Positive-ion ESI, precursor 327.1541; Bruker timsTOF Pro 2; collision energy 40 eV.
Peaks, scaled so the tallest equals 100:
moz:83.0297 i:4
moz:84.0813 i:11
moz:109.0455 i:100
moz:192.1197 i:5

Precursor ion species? [M+H]+
Calc. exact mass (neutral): 326.1464
Assigned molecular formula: C16H23FN2O2S
Major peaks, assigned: 109.0455 C7H6F+; 84.0813 C5H10N+
Which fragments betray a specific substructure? 109.0455 = fluorobenzyl
Which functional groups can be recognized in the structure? tertiary amine; sulfonamide; benzene ring; pyrrolidine; aryl fluoride
Structure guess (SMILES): O=S(=O)(Cc1ccc(F)cc1)N1CCCC1CN1CCCC1
